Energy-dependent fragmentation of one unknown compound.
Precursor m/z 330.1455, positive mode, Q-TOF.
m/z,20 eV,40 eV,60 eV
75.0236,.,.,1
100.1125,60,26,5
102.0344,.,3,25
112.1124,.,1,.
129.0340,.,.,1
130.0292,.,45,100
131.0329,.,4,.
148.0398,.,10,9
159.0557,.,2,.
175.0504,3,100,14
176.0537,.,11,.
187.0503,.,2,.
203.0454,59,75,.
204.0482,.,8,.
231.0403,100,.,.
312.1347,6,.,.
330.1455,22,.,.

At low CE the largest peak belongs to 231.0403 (C11H7N2O4+); by high CE, 130.0292 (C8H4NO+) is largest.
Question: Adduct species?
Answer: [M+H]+
Question: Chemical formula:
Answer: C17H19N3O4
Question: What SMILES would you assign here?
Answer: O=C(O)c1nn(CC(=O)N2CCCCCC2)c(=O)c2ccccc12
